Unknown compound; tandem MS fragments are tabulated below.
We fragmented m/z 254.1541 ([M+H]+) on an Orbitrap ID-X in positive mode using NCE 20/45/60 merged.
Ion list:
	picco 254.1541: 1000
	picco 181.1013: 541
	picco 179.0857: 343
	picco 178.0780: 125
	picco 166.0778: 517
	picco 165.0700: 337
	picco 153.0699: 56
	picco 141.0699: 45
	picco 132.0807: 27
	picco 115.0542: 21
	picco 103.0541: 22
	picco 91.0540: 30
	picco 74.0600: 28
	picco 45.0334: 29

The [M+H]+ assignment implies a neutral mass of 254.1541 - 1.0073 = 253.1468 Da.
5 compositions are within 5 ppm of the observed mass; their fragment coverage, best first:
C17H19NO +0.6 ppm, 100%
C7H17F2N7O +2.2 ppm, 61%
C14H20FNO2 -3.9 ppm, 6%
C9H23N3O3S +3.2 ppm, 3%
C9H21ClFN5 -0.5 ppm, 0%
C17H19NO explains the most fragment signal, so it is taken as the formula (+0.6 ppm, 9 rings plus double bonds).
Candidate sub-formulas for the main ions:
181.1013 C14H13+, loss of C3H7NO
179.0857 C14H11+, loss of C3H9NO
178.0780 C14H10+, loss of C3H10NO
166.0778 C13H10+, loss of C4H10NO
165.0700 C13H9+, loss of C4H11NO
153.0699 C12H9+, loss of C5H11NO
141.0699 C11H9+, loss of C6H11NO
Substructure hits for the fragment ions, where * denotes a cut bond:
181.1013 *Cc1ccccc1C(*)c1ccccc1
179.0857 *Cc1ccccc1C(*)c1ccccc1
178.0780 *Cc1ccccc1C(*)c1ccccc1
166.0778 *c1ccccc1C(*)c1ccccc1
Superclass/class: Organonitrogen compounds / Amines
Identified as Nefopam (C17H19NO); SMILES: CN1CCOC(c2ccccc2)c2ccccc2C1
WARNING: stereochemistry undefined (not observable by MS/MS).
